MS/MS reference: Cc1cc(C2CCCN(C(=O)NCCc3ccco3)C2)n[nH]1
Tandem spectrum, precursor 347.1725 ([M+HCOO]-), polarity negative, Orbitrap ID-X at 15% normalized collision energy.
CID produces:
44.9978 999
164.1189 496 C9H14N3-
301.1667 484 C16H21N4O2-
